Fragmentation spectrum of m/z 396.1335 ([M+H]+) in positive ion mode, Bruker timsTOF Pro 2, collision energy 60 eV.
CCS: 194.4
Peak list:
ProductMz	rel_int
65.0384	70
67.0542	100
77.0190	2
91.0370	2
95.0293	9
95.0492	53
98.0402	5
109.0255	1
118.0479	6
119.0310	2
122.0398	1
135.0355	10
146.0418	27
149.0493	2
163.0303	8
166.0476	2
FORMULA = C19H17F4N3O2
SMILES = CC(C)C#CC(=O)N1CCC(c2nc(-c3ccc(F)cc3)no2)(C(F)(F)F)C1
